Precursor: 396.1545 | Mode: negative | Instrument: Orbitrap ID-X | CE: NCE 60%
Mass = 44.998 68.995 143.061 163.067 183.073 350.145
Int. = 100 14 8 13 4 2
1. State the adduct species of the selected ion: [M+HCOO]-
2. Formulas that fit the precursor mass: C10H22ClF4N7 (+0.5 ppm), C20H24ClF2N (-0.7 ppm), C18H20F3N3O (+1.3 ppm); 26 CHNOPSFCl formulas within 5 ppm
3. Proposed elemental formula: C18H20F3N3O
4. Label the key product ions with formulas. 163.067 C9H8FN2-; 143.061 C9H7N2-; 68.995 CF3-
5. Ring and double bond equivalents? 9
6. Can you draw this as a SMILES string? O=C(Cn1nc(C(F)(F)F)c2c1CCCC2)NCCc1ccccc1
